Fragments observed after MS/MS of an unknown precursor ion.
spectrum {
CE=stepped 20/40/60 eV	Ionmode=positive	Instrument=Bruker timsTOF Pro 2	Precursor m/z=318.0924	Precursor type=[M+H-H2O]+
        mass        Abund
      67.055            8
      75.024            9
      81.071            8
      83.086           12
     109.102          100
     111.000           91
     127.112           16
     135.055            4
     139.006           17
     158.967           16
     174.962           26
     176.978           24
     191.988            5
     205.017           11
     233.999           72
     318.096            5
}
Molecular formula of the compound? C14H22ClNO4S. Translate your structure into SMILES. CC(C)(C)C(O)CC(CO)NS(=O)(=O)c1ccccc1Cl.
